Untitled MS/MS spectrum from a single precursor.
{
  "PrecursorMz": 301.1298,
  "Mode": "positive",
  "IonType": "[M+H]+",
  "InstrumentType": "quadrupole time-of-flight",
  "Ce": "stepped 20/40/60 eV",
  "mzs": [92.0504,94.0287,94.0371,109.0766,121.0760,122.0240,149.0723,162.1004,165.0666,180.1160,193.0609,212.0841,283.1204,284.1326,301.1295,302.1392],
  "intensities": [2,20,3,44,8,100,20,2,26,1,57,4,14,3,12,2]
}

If [M+H]+ is correct, the neutral compound is 301.1298 - 1.0073 = 300.1225 Da.
Elemental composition C15H16N4O3 (+0.9 ppm, RDBE 10), picked from 37 formulas within 10 ppm.
Here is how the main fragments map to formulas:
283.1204 C15H15N4O2+, loss of water (H2O)
193.0609 C9H9N2O3+, loss of C6H8N2
165.0666 C8H9N2O2+, loss of C7H8N2O
149.0723 C8H9N2O+, loss of C7H8N2O2
122.0240 C6H4NO2+, loss of C9H13N3O
121.0760 C7H9N2+, loss of C8H8N2O3
109.0766 C6H9N2+, loss of C9H8N2O3
94.0287 C5H4NO+, loss of C10H13N3O2
Structure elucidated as Cc1ccnc(NC(=O)CN(C)C(=O)c2ccc(O)nc2)c1; its formula is C15H16N4O3.
